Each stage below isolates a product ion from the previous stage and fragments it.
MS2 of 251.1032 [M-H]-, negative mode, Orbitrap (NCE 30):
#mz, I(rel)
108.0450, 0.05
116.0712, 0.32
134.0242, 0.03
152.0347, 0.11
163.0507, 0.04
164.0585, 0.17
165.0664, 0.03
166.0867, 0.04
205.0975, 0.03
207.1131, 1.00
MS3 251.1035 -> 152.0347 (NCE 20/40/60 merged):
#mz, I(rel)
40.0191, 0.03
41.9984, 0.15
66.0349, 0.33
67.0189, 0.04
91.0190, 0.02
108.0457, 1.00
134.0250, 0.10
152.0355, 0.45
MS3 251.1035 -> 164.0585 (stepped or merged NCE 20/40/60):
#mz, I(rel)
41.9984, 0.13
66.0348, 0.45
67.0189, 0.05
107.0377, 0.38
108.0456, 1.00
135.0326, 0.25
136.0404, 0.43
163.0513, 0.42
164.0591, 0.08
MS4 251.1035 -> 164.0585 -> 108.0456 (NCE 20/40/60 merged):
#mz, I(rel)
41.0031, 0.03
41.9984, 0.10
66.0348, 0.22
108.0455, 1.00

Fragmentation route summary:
C12H15N2O4- -(C4H7O2)-> C8H8N2O2- -(C2H2NO)-> C6H6NO-
formula: C12H16N2O4
smiles: C(CC)N(CC(=O)O)C(=O)c1ccc(C)[nH]c1=O
name: 2-[1-(6-methyl-2-oxo-1,2-dihydropyridin-3-yl)-N-propylformamido]acetic acid
